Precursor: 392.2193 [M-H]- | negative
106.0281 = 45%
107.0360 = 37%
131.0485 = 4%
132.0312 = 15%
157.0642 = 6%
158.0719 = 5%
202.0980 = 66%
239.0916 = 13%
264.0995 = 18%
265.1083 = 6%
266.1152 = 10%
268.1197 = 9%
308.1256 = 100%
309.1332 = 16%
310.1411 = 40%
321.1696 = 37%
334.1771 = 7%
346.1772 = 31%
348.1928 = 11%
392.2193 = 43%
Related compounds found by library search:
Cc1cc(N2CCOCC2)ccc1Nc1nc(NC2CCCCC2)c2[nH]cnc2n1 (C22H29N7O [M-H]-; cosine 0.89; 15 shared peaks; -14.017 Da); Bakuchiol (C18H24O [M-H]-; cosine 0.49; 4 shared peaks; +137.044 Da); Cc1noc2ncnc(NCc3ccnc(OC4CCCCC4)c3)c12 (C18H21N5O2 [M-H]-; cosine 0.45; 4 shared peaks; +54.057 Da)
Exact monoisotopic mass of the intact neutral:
393.2277
Determine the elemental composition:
C21H27N7O
Please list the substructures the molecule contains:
aniline nitrogen; benzene ring; morpholine; imidazole; pyrimidine
Exam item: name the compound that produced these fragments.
Reversine
SMILES:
c1(Nc2nc(NC3CCCCC3)c3[nH]cnc3n2)ccc(N2CCOCC2)cc1
MS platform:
Orbitrap ID-X
Energy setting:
60% (normalized)
